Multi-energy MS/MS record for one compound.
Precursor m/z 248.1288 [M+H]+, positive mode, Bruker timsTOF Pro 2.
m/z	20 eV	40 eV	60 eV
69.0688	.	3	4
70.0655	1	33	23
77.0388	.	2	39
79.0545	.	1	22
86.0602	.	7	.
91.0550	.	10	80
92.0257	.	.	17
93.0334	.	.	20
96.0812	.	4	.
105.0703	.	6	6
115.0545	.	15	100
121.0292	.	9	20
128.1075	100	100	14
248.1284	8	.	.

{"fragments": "121.0292 C7H5O2+; 115.0545 C9H7+; 93.0334 C6H5O+; 92.0257 C6H4O+; 91.0550 C7H7+; 79.0545 C6H7+; 77.0388 C6H5+; 70.0655 C4H8N+", "formula": "C14H17NO3", "smiles": "COC1CN(C(=O)c2ccccc2OC2CC2)C1"}
